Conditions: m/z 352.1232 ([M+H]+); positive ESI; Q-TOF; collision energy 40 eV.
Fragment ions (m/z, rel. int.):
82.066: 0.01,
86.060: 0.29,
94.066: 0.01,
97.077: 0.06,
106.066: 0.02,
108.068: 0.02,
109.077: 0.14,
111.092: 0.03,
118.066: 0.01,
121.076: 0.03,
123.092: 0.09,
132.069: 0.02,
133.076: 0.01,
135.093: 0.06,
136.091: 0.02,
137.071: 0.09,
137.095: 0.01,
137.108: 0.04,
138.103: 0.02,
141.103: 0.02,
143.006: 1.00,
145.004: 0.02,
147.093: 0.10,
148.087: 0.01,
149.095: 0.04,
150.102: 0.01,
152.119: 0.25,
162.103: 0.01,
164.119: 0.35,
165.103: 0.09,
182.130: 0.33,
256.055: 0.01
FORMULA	C17H19ClFN3O2
GROUPS	amide; benzene ring; pyrazole; aryl fluoride; aryl chloride
SMILES	Clc1cccc(F)c1CC(=O)NC1CCOC1c1cn(C)nc1C
